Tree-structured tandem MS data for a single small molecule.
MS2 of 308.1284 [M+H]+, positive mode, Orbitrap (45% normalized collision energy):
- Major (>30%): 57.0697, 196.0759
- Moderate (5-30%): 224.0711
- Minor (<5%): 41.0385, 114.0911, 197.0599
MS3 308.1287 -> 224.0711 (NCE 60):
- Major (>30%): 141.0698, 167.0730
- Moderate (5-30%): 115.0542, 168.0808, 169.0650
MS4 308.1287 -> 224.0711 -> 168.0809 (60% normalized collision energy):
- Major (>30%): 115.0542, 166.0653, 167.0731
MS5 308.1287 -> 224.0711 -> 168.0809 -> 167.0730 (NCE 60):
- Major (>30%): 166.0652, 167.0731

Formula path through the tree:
C19H18NO3+ -(C5H8O)-> C14H10NO2+ -(C2O2)-> C12H10N+ -(H)-> C12H9N+
Formula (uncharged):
C19H17NO3
What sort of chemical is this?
Phenanthraquinones
Q: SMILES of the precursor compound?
CC(C)(C)C(=O)Nc1ccc2c(c1)C(=O)C(=O)c1ccccc1-2
